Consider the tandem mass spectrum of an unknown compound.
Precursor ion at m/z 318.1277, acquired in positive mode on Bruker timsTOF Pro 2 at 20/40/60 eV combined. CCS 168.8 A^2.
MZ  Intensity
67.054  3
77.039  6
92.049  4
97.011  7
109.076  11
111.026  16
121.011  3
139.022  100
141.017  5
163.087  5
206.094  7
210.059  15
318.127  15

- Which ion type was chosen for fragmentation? [M+H]+
- Identify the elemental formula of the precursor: C16H20N3O2S+
- Which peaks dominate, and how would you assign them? 210.059 C10H12NO2S+; 206.094 C10H12N3O2+; 163.087 C9H11N2O+; 139.022 C7H7OS+; 111.026 C6H7S+; 109.076 C6H9N2+; 97.011 C5H5S+; 77.039 C6H5+
- Identify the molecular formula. C16H19N3O2S
- Structural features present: amide, pyridine, thiophene
- Connectivity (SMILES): CCc1ccsc1C(=O)NCCC(=O)NCc1cccnc1
